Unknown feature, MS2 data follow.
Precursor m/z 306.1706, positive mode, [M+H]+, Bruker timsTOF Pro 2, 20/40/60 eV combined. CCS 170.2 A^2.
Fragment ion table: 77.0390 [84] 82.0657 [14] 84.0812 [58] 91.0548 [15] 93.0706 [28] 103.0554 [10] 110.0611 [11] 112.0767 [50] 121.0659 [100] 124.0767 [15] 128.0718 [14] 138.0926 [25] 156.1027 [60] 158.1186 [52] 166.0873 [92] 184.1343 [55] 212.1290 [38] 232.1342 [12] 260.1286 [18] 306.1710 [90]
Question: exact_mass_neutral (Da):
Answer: 305.1627
Question: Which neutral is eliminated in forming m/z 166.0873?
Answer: C8H12O2
Question: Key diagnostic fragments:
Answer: 84.0812 = tetrahydropyridinium (piperidine type), 77.0390 = phenyl
Question: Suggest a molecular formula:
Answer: C17H23NO4
Question: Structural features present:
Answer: ester, amide, benzene ring, piperidine
Question: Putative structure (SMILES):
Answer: CCOC(=O)C1CCCN(C(=O)C(C)Oc2ccccc2)C1
Question: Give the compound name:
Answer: ethyl 1-(2-phenoxypropanoyl)piperidine-3-carboxylate
